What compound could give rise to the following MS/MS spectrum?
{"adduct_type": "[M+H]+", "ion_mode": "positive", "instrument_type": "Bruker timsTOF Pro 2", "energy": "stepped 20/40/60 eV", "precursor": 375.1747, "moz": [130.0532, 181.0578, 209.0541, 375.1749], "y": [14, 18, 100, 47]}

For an [M+H]+ ion, the uncharged species has mass 375.1747 - 1.0073 = 374.1674 Da.
Accurate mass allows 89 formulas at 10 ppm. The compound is C18H20F2N6O (+2.0 ppm, 11 rings plus double bonds).
With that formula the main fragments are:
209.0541 C10H7F2N2O+, loss of C8H14N4
181.0578 C9H7F2N2+, loss of C9H14N4O
Conclusion: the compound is Cn1cnnc1C1CCCN(C(=O)c2ccc3c(c2)nc(C(F)F)n3C)C1, formula C18H20F2N6O.
